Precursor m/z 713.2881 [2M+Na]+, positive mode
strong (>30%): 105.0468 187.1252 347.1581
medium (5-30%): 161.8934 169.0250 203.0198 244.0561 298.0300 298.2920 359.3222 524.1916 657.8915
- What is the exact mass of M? 345.1511
- Top-ranked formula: C18H23N3O2S
- Compound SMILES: CN(Cc1cnccn1)S(=O)(=O)c1ccc(C2CCCCC2)cc1
- Instrument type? Bruker timsTOF Pro 2
- Energy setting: 60 eV
- CCS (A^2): 273.7
